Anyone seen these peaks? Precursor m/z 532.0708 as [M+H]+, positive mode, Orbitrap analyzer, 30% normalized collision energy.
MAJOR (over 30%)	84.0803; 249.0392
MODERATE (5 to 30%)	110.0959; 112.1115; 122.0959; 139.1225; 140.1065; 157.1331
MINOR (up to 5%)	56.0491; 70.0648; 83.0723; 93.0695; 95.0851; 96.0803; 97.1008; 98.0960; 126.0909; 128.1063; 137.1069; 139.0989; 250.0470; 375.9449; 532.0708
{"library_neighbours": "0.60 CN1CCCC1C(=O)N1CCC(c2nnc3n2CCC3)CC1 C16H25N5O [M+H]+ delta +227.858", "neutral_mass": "531.0631", "formula": "C21H21F3IN3O2", "fragments": "249.0392 C13H6F3NO+, 157.1331 C8H17N2O+, 140.1065 C8H14NO+, 139.1225 C8H15N2+, 122.0959 C8H12N+, 112.1115 C7H14N+, 110.0959 C7H12N+, 84.0803 C5H10N+", "rdbe": "11", "smiles": "c1(Nc2ccc(I)cc2F)c(C(=O)N2CC(O)(C3CCCCN3)C2)ccc(F)c1F", "name": "Cobimetinib"}
